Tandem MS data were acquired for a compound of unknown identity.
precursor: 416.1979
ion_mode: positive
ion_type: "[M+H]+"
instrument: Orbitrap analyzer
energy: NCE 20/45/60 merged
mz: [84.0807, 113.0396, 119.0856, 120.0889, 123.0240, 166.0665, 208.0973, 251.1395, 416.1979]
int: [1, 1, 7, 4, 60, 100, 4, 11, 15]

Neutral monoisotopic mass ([M+H]+): 416.1979 - 1.0073 = 415.1906 Da
55 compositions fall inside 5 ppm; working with C22H26FN3O4 (-0.3 ppm; RDBE 11).
Product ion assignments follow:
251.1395 C13H19N2O3+, loss of C9H8FNO
208.0973 C11H14NO3+, loss of C11H13FN2O
166.0665 C9H9FNO+, loss of C13H18N2O3
123.0240 C7H4FO+, loss of C15H23N3O3
Proposed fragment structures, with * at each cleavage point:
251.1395 *N1CCN(c2cccc3c2OCC(CO)O3)CC1
166.0665 *CCNC(=O)c1ccc(F)cc1
123.0240 *C(=O)c1ccc(F)cc1
The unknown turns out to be Flesinoxan; its formula is C22H26FN3O4 and its SMILES is O=C(NCCN1CCN(c2cccc3c2OCC(CO)O3)CC1)c1ccc(F)cc1.
